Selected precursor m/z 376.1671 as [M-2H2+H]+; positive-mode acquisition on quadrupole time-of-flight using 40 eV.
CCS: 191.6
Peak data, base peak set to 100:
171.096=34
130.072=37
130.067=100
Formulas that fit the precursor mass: C22H25N3O3 (+4.0 ppm), C16H26N7O2P (+6.8 ppm), C16H30FN3O4S (-7.9 ppm), C24H26FNO2 (-9.6 ppm); 58 CHNOPSFCl formulas within 10 ppm
Best-fit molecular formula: C22H25N3O3
Product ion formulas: 130.067 C9H8N+
Predicted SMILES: COc1cccc(C(=O)N2CCN(C(=O)CN3CCc4ccccc43)CC2)c1
